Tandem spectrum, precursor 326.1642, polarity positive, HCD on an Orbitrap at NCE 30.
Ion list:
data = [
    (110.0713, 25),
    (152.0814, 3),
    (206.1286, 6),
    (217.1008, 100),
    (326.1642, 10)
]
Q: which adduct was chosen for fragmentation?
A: [M+H]+
Q: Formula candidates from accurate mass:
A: C14H23N5O2S (-1.0 ppm), C14H20F5N3 (-2.5 ppm), C16H24ClN3O2 (+3.7 ppm), C15H24N3O3P (+4.3 ppm); 14 CHNOPSFCl formulas within 5 ppm
Q: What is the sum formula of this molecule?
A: C14H23N5O2S
Q: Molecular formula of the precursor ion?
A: C14H24N5O2S+
Q: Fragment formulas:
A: 217.1008 C9H17N2O2S+; 110.0713 C5H8N3+
Q: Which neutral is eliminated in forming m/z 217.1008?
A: C5H7N3
Q: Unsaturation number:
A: 6
Q: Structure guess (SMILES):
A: C1CCc2nnc(CN3CCCC(NS(=O)(=O)C4CC4)C3)n21
